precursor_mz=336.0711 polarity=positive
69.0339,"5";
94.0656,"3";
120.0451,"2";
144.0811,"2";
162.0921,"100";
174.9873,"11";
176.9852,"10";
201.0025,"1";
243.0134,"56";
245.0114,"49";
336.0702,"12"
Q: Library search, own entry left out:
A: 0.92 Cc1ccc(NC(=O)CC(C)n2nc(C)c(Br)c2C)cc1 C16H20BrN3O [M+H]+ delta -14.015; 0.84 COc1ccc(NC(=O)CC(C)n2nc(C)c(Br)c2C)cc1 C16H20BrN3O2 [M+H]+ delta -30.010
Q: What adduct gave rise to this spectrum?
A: [M+H]+
Q: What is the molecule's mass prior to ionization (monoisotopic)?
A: 335.0633
Q: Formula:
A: C15H18BrN3O
Q: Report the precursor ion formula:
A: C15H19BrN3O+
Q: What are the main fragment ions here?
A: 243.0134 C9H12BrN2O+, 174.9873 C5H8BrN2+, 162.0921 C10H12NO+, 69.0339 C4H5O+
Q: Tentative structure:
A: Cc1nn(C(C)CC(=O)Nc2ccccc2)c(C)c1Br
Q: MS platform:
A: Bruker timsTOF Pro 2
Q: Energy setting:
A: 20 eV
Q: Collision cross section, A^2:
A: 172.7
